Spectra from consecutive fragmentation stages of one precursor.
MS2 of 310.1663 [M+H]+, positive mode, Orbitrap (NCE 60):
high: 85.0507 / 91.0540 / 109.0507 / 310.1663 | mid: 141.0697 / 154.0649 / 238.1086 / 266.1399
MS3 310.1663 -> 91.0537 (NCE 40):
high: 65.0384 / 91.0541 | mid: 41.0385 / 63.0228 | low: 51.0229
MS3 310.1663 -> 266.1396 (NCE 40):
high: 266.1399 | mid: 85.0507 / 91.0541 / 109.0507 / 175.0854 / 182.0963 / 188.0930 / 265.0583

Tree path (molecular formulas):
C17H20N5O+ -(C10H13N5O)-> C7H7+
C17H20N5O+ -(C2H4O)-> C15H16N5+
formula: C17H19N5O
smiles: Cc1nc2ncnn2c(N2CCOCC2)c1Cc1ccccc1
